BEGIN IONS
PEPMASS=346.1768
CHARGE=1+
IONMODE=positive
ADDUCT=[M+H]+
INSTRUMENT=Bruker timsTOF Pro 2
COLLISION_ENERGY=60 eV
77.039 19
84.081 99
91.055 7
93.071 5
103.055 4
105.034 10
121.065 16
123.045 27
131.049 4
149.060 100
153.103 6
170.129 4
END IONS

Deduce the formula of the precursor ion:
C18H24N3O4+
Telltale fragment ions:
91.055 = benzyl/tropylium, 84.081 = tetrahydropyridinium (piperidine type), 77.039 = phenyl
From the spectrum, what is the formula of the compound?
C18H23N3O4
How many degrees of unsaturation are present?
9
Compound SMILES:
O1CCOc2cc(CC(=O)N3CCCC(N4CCNC4=O)C3)ccc21
Which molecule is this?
1-{1-[2-(2,3-dihydro-1,4-benzodioxin-6-yl)acetyl]piperidin-3-yl}imidazolidin-2-one
